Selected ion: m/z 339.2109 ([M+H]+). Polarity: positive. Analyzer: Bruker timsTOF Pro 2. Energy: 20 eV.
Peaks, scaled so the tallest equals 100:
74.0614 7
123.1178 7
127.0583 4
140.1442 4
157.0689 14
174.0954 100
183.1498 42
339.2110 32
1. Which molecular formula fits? C18H30N2O2S
2. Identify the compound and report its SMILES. O=C(NC1CCCC(C2CC2)C1)NC1CCOC2(CCSC2)C1
